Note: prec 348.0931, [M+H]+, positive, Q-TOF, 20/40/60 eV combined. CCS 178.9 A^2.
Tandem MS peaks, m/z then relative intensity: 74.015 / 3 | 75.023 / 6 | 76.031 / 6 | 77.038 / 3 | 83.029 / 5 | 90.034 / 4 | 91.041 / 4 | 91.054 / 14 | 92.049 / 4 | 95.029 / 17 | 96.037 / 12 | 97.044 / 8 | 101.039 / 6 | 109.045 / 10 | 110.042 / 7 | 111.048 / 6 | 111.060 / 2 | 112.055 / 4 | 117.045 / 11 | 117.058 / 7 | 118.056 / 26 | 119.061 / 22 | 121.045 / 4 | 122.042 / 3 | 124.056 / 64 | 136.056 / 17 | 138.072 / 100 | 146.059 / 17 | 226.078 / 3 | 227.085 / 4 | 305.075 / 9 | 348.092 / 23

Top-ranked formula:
C15H14FN5O2S
Annotation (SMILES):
CCN(c1cccc(F)c1)S(=O)(=O)c1cccc(-n2cnnn2)c1
